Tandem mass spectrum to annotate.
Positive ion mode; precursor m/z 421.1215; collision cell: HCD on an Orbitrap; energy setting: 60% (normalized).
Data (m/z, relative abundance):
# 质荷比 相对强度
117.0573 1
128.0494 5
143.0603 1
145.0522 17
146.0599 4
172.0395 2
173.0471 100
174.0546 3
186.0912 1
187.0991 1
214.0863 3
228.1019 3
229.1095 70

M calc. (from [M+H]+): 421.1215 - 1.0073 = 420.1142 Da
Of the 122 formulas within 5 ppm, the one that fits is C23H20N2O4S (-0.4 ppm, RDBE 15).
Top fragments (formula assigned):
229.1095 C14H15NO2+, loss of C9H6NO2S
173.0471 C10H7NO2+, loss of C13H14NO2S
146.0599 C9H8NO+, loss of C14H13NO3S
145.0522 C9H7NO+, loss of C14H14NO3S
128.0494 C9H6N+, loss of C14H15NO4S
Structural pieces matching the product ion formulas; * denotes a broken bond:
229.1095 *Nc1ccc2oc3c(c2c1)C(=O)CC(C)(C)C3
128.0494 *c1cccc2cccnc12
Answer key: N-(7,7-dimethyl-9-oxo-6,7,8,9-tetrahydrodibenzo[b,d]furan-2-yl)-8-quinolinesulfonamide (C23H20N2O4S); SMILES CC1(C)CC(=O)c2c(oc3ccc(NS(=O)(=O)c4cccc5cccnc45)cc23)C1
